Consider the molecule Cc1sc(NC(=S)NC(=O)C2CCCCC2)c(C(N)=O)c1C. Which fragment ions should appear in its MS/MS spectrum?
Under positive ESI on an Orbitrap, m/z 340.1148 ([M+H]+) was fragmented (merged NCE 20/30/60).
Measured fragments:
55.054;24.5, 83.085;49.6, 97.010;16.1, 111.080;12.5, 144.044;4.1, 195.989;29.0, 213.015;100.0, 323.089;81.5, 340.113;3.0
